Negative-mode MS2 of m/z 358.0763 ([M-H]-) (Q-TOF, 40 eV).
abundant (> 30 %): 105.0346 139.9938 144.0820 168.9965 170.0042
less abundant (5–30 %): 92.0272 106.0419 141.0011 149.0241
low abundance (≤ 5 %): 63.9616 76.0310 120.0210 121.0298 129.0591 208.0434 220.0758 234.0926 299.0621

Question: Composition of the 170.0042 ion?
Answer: C7H6O3S-
Question: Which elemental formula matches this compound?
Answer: C18H17NO5S
Question: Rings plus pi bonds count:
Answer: 11
Question: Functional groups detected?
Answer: carboxylic acid; methoxy; aniline nitrogen; sulfonamide; benzene ring
Question: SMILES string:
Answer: COc1cc(C(=O)O)ccc1S(=O)(=O)N1CC2(CC2)c2ccccc21
Question: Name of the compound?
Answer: 4-({1',2'-dihydrospiro[cyclopropane-1,3'-indol]-1'-yl}sulfonyl)-3-methoxybenzoic acid
